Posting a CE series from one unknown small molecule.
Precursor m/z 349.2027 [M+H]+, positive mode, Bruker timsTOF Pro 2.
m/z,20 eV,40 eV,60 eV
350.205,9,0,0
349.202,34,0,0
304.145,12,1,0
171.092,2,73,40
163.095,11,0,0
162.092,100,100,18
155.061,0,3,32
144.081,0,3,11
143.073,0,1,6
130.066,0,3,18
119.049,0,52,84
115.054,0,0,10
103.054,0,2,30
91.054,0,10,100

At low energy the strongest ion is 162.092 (C10H12NO+), but at high energy 91.054 (C7H7+) outgrows it.
Fragments	304.145 C19H18N3O+; 171.092 C11H11N2+; 162.092 C10H12NO+; 155.061 C10H7N2+; 144.081 C10H10N+; 130.066 C9H8N+; 119.049 C8H7O+; 115.054 C9H7+
Formula	C21H24N4O
Smiles	CN(C)Cc1ccccc1C(=O)NCc1cccc(-c2cnn(C)c2)c1
